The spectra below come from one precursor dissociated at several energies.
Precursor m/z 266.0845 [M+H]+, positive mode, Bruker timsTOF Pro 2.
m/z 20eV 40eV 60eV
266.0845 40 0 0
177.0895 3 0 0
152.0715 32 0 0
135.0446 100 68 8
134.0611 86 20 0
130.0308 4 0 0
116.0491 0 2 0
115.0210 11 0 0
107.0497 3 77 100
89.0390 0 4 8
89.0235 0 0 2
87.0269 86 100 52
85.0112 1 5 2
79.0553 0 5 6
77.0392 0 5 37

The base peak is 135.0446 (C8H7O2+) when the collision energy is low and 107.0497 (C7H7O+) when it is high.
fragments: 152.0715 C8H10NO2+; 135.0446 C8H7O2+; 134.0611 C8H8NO+; 115.0210 C5H7OS+; 107.0497 C7H7O+; 87.0269 C4H7S+; 77.0392 C6H5+
formula: C13H15NO3S
smiles: O=C(O)c1ccc(CNC(=O)C2CCSC2)cc1
